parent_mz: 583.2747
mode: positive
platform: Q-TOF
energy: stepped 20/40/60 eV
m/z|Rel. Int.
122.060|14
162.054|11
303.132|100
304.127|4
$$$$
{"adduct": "[2M+Na]+", "precursor_ion": "C28H40N4NaO8+", "fragments": "303.132 C14H20N2NaO4+, 162.054 C7H9NNaO2+, 122.060 C7H8NO+", "formula": "C14H20N2O4", "rdbe": "6", "smiles": "Cc1ccc(C(=O)N(CC(=O)O)C2CCOCC2)n1C"}
